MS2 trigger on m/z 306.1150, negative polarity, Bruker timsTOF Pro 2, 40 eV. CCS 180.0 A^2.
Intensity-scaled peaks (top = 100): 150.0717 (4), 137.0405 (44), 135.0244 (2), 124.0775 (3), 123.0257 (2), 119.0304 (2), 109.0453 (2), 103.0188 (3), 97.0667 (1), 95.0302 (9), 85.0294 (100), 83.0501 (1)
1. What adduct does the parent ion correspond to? [M-H]-
2. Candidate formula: C16H18FNO4
3. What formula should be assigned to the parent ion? C16H17FNO4-
4. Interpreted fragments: 137.0405 C8H6FO-, 95.0302 C6H4F-, 85.0294 C4H5O2-
5. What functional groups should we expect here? carboxylic acid, amide, benzene ring, morpholine, aryl fluoride
6. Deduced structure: CC1CN(C(=O)C2CC2C(=O)O)CC(c2ccc(F)cc2)O1
